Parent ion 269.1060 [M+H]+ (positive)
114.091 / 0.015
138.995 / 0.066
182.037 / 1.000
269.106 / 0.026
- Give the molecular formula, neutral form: C13H17ClN2O2
- What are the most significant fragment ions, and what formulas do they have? 182.037 C9H9ClNO+, 138.995 C7H4ClO+
- Identify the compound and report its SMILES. O=C(NCCN1CCOCC1)c1ccc(Cl)cc1
- Name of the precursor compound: moclobemide
- Instrument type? Orbitrap ID-X
- Which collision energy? NCE 30
